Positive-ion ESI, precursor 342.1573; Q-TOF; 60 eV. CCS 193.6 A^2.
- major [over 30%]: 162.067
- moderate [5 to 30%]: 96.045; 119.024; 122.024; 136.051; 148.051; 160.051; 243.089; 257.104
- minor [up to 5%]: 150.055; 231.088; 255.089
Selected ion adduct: [M+H]+. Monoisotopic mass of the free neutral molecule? 341.1488. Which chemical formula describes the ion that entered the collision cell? C17H20N5O3+. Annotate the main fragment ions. 257.104 C13H13N4O2+, 162.067 C8H8N3O+, 160.051 C8H6N3O+, 148.051 C7H6N3O+, 96.045 C5H6NO+. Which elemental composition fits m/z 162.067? C8H8N3O+. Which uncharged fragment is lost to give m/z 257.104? C4H7NO. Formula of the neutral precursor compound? C17H19N5O3. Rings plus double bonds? 11. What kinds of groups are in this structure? amide, lactam, aniline nitrogen, pyridine, piperazine. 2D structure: O=C1CN(c2ccc(NC(=O)c3coc(C4CCC4)n3)cn2)CCN1.
